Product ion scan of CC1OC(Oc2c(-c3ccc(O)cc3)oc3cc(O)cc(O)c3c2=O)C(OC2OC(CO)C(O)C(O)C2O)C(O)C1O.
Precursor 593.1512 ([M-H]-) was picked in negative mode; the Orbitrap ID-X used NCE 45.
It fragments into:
abundant: 284.0323 [C15H8O6-]. less abundant: 255.0297 [C14H7O5-], 285.0402 [C15H9O6-]. low abundance: 283.0247 [C15H7O6-].
